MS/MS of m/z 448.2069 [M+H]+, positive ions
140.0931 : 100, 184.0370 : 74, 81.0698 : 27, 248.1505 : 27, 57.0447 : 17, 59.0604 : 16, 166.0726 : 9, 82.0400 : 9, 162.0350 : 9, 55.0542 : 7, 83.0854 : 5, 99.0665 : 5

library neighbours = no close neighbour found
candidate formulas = C21H24F3N7O (+0.4 ppm), C20H35Cl2N5S (+1.3 ppm), C21H32F2NO5P (+2.3 ppm), C14H35FN7O2PS2 (-4.3 ppm); 78 CHNOPSFCl formulas within 5 ppm
formula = C21H24F3N7O
precursor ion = C21H25F3N7O+
fragments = 248.1505 C12H18N5O+, 184.0370 C9H5F3N+, 140.0931 C5H10N5+, 83.0854 C6H11+, 81.0698 C6H9+, 55.0542 C4H7+
smiles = CNc1nc(C)nc(NC2CCCC(C(=O)NCc3ccc(C#N)cc3C(F)(F)F)C2)n1
instrument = Orbitrap ID-X
collision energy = NCE 60
